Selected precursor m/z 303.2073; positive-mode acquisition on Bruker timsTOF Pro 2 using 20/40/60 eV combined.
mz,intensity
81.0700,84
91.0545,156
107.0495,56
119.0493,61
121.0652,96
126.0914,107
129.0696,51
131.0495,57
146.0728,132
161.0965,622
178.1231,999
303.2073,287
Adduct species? [M+H]+. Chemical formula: C18H26N2O2. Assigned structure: O=C(C1CCCC(N)C1)N1CCCC1c1ccccc1OC.
